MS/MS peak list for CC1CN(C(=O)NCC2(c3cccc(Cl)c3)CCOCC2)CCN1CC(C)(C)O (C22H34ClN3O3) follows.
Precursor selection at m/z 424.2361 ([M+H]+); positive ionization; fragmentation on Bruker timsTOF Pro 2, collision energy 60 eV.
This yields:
"Mass","INTENSITY","annotation"
"81.071","0.075","C6H9+"
"84.081","0.540","C5H10N+"
"97.077","0.173","C5H9N2+"
"98.084","0.082","C5H10N2+"
"98.097","0.634","C6H12N+"
"99.094","0.147","C5H11N2+"
"100.113","0.178","C6H14N+"
"112.113","0.124","C7H14N+"
"125.016","0.504","C7H6Cl+"
"126.128","0.088","C8H16N+"
"127.055","0.084","C10H7+"
"127.087","0.296","C6H11N2O+"
"128.063","0.136","C10H8+"
"129.070","0.082","C10H9+"
"140.131","0.235","C8H16N2+"
"155.155","1.000","C9H19N2+"
"163.031","0.141","C10H8Cl+"
"173.165","0.195","C9H21N2O+"
"181.134","0.094","C10H17N2O+"
Collision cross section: 199.7
